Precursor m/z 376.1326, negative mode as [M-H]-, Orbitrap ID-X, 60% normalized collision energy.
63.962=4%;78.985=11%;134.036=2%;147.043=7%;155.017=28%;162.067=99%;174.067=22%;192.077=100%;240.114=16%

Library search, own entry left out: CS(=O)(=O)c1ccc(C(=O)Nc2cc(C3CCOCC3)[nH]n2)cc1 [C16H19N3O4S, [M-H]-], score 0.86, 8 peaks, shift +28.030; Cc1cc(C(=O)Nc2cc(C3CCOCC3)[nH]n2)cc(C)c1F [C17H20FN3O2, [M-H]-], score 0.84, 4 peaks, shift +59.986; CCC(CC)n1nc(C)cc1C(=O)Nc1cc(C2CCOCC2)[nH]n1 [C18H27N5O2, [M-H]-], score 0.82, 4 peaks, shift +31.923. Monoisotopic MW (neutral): 377.1409. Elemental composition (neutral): C18H23N3O4S. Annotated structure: CCc1ccc(S(C)(=O)=O)cc1C(=O)Nc1cc(C2CCOCC2)[nH]n1.
